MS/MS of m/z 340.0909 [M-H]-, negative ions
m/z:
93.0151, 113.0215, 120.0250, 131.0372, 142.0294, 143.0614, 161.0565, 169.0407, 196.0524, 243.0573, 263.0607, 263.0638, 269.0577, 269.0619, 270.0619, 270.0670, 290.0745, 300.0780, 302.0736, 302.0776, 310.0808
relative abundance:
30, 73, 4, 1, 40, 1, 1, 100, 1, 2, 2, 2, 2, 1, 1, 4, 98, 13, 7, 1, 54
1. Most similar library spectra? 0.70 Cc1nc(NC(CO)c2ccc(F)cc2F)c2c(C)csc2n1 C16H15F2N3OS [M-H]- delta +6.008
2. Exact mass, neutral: 341.0976
3. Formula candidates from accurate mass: C18H13F2N3O2 (+1.7 ppm), C15H20ClN3O2S (+5.0 ppm), C14H20N3O3PS (+5.5 ppm); 79 CHNOPSFCl formulas within 10 ppm
4. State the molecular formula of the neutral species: C18H13F2N3O2
5. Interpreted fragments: 310.0808 C17H10F2N3O-, 302.0736 C18H9FN3O-, 300.0780 C18H10N3O2-, 270.0670 C17H8N3O-, 169.0407 C10H5N2O-, 120.0250 C7H3FN-, 113.0215 C6H3F2-, 93.0151 C6H2F-
6. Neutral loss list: CH2O (formaldehyde) to 310.0808
7. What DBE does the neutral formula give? 13
8. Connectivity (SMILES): c1ccc2oc3c(NC(CO)c4c(F)cccc4F)ncnc3c2c1
9. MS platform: Bruker timsTOF Pro 2
10. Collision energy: 20/40/60 eV combined
11. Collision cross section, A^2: 177.9
